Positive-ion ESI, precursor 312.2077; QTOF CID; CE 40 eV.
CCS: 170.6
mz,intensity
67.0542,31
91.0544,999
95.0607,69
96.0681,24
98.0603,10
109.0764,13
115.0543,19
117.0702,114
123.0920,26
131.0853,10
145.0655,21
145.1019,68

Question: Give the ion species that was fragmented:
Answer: [M+H]+
Question: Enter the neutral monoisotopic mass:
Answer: 311.1998
Question: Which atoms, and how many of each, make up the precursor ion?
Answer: C19H26N3O+
Question: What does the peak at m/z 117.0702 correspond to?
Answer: C9H9+
Question: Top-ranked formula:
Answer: C19H25N3O
Question: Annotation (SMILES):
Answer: Cn1cc(CCCNC(=O)C2(Cc3ccccc3)CCC2)cn1
